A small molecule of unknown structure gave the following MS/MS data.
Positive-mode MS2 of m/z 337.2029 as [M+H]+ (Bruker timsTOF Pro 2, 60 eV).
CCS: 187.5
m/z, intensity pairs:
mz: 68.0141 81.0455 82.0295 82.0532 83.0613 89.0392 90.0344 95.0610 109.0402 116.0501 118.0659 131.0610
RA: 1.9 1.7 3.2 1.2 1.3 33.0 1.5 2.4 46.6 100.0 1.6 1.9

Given [M+H]+, one obtains M = 337.2029 - 1.0073 = 336.1956 Da.
Taking C20H24N4O from the 26 candidates at 10 ppm (+1.8 ppm error, RDBE 11).
Fragments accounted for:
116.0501 C8H6N+, loss of C12H19N3O
109.0402 C5H5N2O+, loss of C15H20N2
89.0392 C7H5+, loss of C13H20N4O
82.0295 C4H4NO+, loss of C16H21N3
Which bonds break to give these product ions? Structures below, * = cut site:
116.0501 *Cc1cccc(C#N)c1
109.0402 *C(=O)c1cn(*)nc1C
89.0392 *Cc1cccc(*)c1
82.0295 *C(=O)N(*)CC=C
The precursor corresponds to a C20H24N4O species with structure C=CCN(Cc1cccc(C#N)c1)C(=O)c1cn(C(C)(C)C)nc1C.
